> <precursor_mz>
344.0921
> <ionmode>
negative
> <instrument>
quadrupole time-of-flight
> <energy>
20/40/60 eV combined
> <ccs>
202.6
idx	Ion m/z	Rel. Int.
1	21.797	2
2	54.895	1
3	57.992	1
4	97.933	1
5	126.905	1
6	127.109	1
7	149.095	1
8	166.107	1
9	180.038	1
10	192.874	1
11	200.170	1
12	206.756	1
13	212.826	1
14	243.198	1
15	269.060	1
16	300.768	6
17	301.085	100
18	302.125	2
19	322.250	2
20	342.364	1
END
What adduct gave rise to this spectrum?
[M-H]-
Computed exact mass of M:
345.0993
Elemental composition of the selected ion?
C16H15ClN5O2-
Main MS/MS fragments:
301.085 C15H14ClN4O-
Give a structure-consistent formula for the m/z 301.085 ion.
C15H14ClN4O-
So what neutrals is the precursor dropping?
CHNO (isocyanic acid) to 301.085
Which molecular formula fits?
C16H16ClN5O2
Degrees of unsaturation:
11
Detected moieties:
amide, aniline nitrogen, benzene ring, pyrrolidine, aryl chloride
Proposed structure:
NC(=O)c1nccnc1C(=O)NC1CCN(c2ccc(Cl)cc2)C1
